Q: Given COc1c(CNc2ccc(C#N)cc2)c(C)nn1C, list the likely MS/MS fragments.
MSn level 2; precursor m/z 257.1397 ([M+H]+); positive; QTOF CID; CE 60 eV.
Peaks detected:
94.066 43
95.061 38
96.069 36
98.061 78
102.034 100
104.050 51
109.040 33
109.077 52
110.083 31
111.056 72
123.056 53
124.064 90
125.071 45
131.061 68
139.087 34
